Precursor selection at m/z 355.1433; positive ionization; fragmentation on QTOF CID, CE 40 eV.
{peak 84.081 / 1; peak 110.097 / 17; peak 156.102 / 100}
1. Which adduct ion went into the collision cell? [M+H]+
2. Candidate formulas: C17H23ClN2O4 (+3.9 ppm), C21H23O3P (-6.9 ppm), C13H19FN8OS (-7.4 ppm), C11H23F4N2O4P (+8.1 ppm); 77 CHNOPSFCl formulas within 10 ppm
3. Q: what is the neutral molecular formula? C17H23ClN2O4
4. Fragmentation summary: 156.102 C8H14NO2+; 110.097 C7H12N+
5. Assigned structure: CC1(C(=O)O)CCN(C(C)C(=O)Nc2cc(C)c(Cl)cc2OC)C1
6. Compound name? 1-{1-[(4-chloro-2-methoxy-5-methylphenyl)carbamoyl]ethyl}-3-methylpyrrolidine-3-carboxylic acid
